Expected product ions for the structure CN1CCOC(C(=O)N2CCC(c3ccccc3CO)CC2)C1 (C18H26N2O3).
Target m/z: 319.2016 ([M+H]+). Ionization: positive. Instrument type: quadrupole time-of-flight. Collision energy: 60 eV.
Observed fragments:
(70.0660, 49) <C4H8N+>
(72.0816, 27) <C4H10N+>
(82.0657, 3) <C5H8N+>
(91.0544, 4) <C7H7+>
(100.0761, 100) <C5H10NO+>
(105.0705, 3) <C8H9+>
(115.0542, 3) <C9H7+>
(117.0704, 3) <C9H9+>
(128.0623, 7) <C10H8+>
(129.0703, 6) <C10H9+>
(131.0864, 3) <C10H11+>
(141.0710, 3) <C11H9+>
